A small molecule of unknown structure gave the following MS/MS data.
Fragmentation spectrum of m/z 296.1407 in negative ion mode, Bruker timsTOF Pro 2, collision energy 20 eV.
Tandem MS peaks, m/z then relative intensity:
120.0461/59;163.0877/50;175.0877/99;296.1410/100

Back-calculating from [M-H]-, 296.1407 + 1.0073 yields a neutral mass of 297.1480 Da.
How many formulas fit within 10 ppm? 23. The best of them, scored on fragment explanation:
C17H19N3O2 +0.8 ppm, 100%
C11H25Cl2N5 -2.4 ppm, 100%
C14H20FN3O3 -3.0 ppm, 100%
C12H20ClN7 +3.7 ppm, 100%
C10H16FN9O +6.0 ppm, 100%
Equal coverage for C17H19N3O2 and C11H25Cl2N5 in the MS/MS; the formula we report is C17H19N3O2 (+0.8 ppm, RDBE 10).
Assigned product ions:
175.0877 C10H11N2O-, loss of C7H7NO
163.0877 C9H11N2O-, loss of C8H7NO
120.0461 C7H6NO-, loss of C10H12N2O
In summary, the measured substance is CC(NC(=O)CCNC(=O)c1ccccc1)c1ccncc1, of composition C17H19N3O2.
